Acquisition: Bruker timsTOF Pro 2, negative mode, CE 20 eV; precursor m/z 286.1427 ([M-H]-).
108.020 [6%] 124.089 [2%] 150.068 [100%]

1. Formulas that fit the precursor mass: C13H17N7O (+1.8 ppm), C18H19F2N (+4.9 ppm), C12H21N3O5 (+6.5 ppm); 20 CHNOPSFCl formulas within 10 ppm
2. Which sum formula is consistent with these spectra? C13H17N7O
3. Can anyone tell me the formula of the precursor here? C13H16N7O-
4. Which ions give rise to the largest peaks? 150.068 C7H8N3O-; 108.020 C4H2N3O-
5. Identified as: 1-[1-(2-cyanoethyl)-1H-pyrazol-3-yl]-3-[3-(propan-2-yl)-1H-pyrazol-5-yl]urea
6. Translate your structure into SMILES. CC(C)c1cc(NC(=O)Nc2ccn(CCC#N)n2)[nH]n1
